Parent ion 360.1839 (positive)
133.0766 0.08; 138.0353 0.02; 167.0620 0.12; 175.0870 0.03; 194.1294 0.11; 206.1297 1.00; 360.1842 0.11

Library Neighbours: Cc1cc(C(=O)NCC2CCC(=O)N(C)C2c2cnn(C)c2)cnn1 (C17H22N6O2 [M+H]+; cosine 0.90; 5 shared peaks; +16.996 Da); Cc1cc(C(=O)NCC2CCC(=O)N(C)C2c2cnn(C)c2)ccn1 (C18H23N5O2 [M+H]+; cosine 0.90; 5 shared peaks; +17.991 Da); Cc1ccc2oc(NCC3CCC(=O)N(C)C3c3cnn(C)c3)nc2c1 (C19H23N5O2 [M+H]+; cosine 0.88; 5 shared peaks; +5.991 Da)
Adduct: [M+H]+
Formula: C18H22FN5O2
Fragments: 175.0870 C10H11N2O+, 167.0620 C8H8FN2O+, 133.0766 C8H9N2+
Smiles: C(NC(=O)Cc1ncccc1F)C1CCC(=O)N(C)C1c1cnn(C)c1
Instrument: Bruker timsTOF Pro 2
Collision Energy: 20 eV
Ccs: 180.1
